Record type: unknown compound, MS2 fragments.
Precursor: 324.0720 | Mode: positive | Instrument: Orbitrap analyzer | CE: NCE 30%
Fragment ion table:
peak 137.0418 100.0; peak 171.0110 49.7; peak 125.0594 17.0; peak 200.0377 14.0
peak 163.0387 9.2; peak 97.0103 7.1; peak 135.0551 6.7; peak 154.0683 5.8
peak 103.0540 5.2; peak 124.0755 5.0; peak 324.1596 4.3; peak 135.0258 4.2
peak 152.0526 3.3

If [M+H]+ is correct, the neutral compound is 324.0720 - 1.0073 = 323.0647 Da.
Exam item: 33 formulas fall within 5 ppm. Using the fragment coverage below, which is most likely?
C15H17NO3S2 -0.8 ppm, 97%
C13H11F2N5OS -1.6 ppm, 93%
C12H15F2NO5S +2.5 ppm, 97%
Parsimony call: C15H17NO3S2 (-0.8 ppm, RDBE 8) beats C12H15F2NO5S, which covers the fragments equally but needs more heteroatom kinds.
Proposed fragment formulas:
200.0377 C8H10NO3S+, loss of C7H8S
171.0110 C7H7O3S+, loss of C8H11NS
154.0683 C8H12NS+, loss of C7H6O3S
137.0418 C8H9S+, loss of C7H9NO3S
97.0103 C5H5S+, loss of C10H13NO3S
Conclusion: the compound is COc1cccc(S(=O)(=O)N2CCC(c3cccs3)C2)c1, formula C15H17NO3S2.
